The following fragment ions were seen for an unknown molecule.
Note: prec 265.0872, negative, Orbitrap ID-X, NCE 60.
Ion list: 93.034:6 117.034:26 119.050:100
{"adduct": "[M-H]-", "precursor_ion": "C17H13O3-", "formula": "C17H14O3", "rdbe": "11", "class": "Phenylpropanoids and polyketides > Cinnamic acids and derivatives > Hydroxycinnamic acids and derivatives", "smiles": "O=C(C=Cc1ccccc1O)C=Cc1ccccc1O", "name": "2-HBA"}
